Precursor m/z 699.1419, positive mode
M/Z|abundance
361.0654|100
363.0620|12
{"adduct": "[2M+Na]+", "formula": "C15H18N2O3S2", "fragments": "361.0654 C15H18N2NaO3S2+", "instrument": "Bruker timsTOF Pro 2", "collision_energy": "40 eV", "ccs": "244.8"}
